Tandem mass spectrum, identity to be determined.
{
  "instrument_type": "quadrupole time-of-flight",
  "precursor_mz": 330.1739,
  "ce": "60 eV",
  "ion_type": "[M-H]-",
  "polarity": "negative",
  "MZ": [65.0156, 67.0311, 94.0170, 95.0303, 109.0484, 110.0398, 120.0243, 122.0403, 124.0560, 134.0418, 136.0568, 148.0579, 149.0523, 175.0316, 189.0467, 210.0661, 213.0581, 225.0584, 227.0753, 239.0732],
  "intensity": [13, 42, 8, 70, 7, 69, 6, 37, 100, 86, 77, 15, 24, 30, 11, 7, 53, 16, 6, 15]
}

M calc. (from [M-H]-): 330.1739 + 1.0073 = 331.1812 Da
Mass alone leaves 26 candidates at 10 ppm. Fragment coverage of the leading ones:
C17H22FN5O +1.0 ppm, 95%
C14H23F2N5O2 -2.4 ppm, 92%
C15H27FN3O2P -4.0 ppm, 82%
Top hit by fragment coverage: C17H22FN5O [+1.0 ppm, RDBE 9]
Key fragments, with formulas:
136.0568 C8H7FN-, loss of C9H14N4O
134.0418 C8H5FN-, loss of C9H16N4O
124.0560 C7H7FN-, loss of C10H14N4O
110.0398 C6H5FN-, loss of C11H16N4O
95.0303 C6H4F-, loss of C11H17N5O
All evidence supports C17H22FN5O with the connectivity CC(NC(=O)c1cc[nH]n1)c1cc(F)ccc1N1CCN(C)CC1.
